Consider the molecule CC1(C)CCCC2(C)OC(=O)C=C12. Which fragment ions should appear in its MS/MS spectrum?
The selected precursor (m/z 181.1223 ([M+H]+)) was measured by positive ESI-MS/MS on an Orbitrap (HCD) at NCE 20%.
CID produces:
93.070:21 95.085:46 101.003:25 107.085:72 121.101:42 135.117:172 139.075:30 145.101:34 163.112:149 181.122:999
